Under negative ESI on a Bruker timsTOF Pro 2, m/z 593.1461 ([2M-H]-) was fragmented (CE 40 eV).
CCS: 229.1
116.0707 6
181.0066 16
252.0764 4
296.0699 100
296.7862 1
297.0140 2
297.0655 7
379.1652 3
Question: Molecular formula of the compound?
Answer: C14H16ClNO4
Question: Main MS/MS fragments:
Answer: 296.0699 C14H15ClNO4-; 181.0066 C9H6ClO2-; 116.0707 C5H10NO2-
Question: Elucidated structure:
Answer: c12cc(Cl)ccc1OC(C(=O)NC(C(=O)O)C(C)C)C2
